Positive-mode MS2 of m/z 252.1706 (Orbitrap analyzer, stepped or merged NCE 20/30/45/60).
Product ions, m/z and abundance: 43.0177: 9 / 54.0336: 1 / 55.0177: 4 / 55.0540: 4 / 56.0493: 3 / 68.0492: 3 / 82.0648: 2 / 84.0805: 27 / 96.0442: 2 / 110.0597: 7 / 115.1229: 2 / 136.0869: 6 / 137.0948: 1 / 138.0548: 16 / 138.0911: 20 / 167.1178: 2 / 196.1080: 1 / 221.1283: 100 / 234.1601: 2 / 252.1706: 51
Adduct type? [M+H]+
Neutral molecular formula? C13H21N3O2
Top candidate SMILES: C1(CNC)CCCN1C(=O)CCc1cc(C)on1
